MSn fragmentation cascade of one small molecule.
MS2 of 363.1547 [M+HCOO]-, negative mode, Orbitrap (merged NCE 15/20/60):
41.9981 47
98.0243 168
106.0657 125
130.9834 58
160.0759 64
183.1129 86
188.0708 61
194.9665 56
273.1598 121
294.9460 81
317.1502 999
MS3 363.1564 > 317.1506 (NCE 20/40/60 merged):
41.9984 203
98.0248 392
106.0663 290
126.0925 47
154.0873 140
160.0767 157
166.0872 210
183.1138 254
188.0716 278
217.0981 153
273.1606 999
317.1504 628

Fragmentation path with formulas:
C18H23N2O6- -(CH2O2)-> C17H21N2O4-
Q: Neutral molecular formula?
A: C17H22N2O4
Q: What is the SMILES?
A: Cc1ccc(NC(=O)C2CC(=O)N(CC(C)C)C2)cc1C(=O)O
